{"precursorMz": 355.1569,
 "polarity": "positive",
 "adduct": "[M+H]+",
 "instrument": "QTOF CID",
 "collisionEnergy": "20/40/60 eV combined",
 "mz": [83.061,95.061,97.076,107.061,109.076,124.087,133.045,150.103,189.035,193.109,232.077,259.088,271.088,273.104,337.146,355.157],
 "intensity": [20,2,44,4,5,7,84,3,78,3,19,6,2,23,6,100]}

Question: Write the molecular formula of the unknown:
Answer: C19H19FN4O2
Question: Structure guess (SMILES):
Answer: N1(C(=O)c2ccc(-c3ccc(F)cc3)o2)CCNCC1c1nccn1C
